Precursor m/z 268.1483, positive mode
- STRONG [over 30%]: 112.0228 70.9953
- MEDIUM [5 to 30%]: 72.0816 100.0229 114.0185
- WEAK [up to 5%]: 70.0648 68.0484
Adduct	[M+H-H2O]+
Formula	C13H23N3O2S
Fragments	112.0228 C5H6NS+; 100.0229 C4H6NS+; 72.0816 C4H10N+
Groups	alcohol, urea, thiazole
Smiles	C(C)(C)N(CC(C)(C)O)C(=O)NCc1cnc(C)s1
Name	3-(2-hydroxy-2-methylpropyl)-1-[(2-methyl-1,3-thiazol-5-yl)methyl]-3-(propan-2-yl)urea
Instrument	Bruker timsTOF Pro 2
Collision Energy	60 eV
Ccs	164.0
